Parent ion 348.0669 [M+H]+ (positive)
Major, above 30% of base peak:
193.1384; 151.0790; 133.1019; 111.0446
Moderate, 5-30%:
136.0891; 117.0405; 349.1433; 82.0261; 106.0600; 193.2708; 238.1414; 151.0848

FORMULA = C14H18ClNO5S
PRECURSOR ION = C14H19ClNO5S+
SMILES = COC(=O)C1(N(C)S(=O)(=O)c2cccc(Cl)c2)CC(OC)C1
NAME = methyl 3-methoxy-1-(N-methyl-3-chlorobenzenesulfonamido)cyclobutane-1-carboxylate
INSTRUMENT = Bruker timsTOF Pro 2
COLLISION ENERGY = 20/40/60 eV combined
CCS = 183.4
